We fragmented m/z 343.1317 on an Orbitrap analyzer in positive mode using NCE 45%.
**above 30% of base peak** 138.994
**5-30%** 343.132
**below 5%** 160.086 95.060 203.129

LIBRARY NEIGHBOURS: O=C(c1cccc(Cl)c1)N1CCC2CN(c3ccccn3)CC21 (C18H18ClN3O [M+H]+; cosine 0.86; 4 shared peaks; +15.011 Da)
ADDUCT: [M+H]+
FORMULA: C18H19ClN4O
RDBE: 11
GROUPS: amide; benzene ring; pyrrolidine; aryl chloride
SMILES: Cc1ccc(N2CC3CN(C(=O)c4ccccc4Cl)CC3C2)nn1
